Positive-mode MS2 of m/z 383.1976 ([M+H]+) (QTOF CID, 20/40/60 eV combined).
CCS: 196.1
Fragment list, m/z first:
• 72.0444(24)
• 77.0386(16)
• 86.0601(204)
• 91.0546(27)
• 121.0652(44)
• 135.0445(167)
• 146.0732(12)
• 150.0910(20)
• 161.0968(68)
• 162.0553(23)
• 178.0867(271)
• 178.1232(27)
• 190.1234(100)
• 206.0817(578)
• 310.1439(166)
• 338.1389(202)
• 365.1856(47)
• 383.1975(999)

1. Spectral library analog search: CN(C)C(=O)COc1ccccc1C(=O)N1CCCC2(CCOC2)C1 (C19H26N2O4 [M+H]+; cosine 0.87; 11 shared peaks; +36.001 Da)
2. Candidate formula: C22H26N2O4
3. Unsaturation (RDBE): 11
4. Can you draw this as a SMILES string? COc1ccccc1C1CCN(C(=O)c2ccccc2OCC(=O)N(C)C)C1
